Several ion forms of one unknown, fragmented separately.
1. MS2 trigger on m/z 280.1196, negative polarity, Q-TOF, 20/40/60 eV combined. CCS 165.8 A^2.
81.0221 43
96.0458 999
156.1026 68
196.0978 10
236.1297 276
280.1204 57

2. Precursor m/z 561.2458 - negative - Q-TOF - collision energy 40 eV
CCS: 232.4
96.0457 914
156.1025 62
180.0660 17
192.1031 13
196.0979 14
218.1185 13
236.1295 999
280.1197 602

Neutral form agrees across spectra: 281.1269 from 280.1196 as [M-H]-, 281.1265 from 561.2458 as [2M-H]-.
1. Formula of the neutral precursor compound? C14H19NO5
2. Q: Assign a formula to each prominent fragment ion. from the [M-H]- precursor, 236.1297 C13H18NO3-; 156.1026 C8H14NO2-; 96.0458 C5H6NO-; 81.0221 C4H3NO-
3. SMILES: c1cc(CNC(=O)CCC2CCC(C)O2)oc1C(=O)O
